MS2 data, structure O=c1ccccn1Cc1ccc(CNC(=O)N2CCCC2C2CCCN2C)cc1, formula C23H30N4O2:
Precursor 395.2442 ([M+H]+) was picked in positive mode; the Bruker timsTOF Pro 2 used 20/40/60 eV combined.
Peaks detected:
96.081 6
110.097 5
124.112 47
126.128 2
138.128 3
155.155 100
181.134 3
395.245 27
CCS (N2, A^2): 189.7
